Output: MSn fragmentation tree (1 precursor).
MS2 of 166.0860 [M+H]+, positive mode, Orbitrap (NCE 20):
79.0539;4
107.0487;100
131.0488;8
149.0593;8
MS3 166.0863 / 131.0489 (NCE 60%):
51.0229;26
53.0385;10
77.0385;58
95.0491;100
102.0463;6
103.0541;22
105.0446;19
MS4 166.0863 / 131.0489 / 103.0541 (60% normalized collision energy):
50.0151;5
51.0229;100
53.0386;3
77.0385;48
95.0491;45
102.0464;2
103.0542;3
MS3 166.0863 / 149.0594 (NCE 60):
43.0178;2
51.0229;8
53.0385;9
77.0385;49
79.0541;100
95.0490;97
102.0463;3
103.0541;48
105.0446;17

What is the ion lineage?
C9H12NO2+, minus H5NO gives C9H7O+, minus CO gives C8H7+
C9H12NO2+, minus H3N gives C9H9O2+
FORMULA	C9H11NO2
NAME	(s)-3-amino-3-phenylpropionic acid
SMILES	c1ccccc1C(N)CC(=O)O
